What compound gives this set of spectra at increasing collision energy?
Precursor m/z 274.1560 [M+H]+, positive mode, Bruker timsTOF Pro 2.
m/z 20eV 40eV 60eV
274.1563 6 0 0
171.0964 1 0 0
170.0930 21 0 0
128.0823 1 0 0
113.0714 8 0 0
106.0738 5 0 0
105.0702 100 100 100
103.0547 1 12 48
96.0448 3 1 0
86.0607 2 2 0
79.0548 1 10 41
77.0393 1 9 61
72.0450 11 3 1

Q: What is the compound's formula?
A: C15H19N3O2
Q: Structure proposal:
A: Cc1noc(C)c1NC(=O)N(C)C(C)c1ccccc1
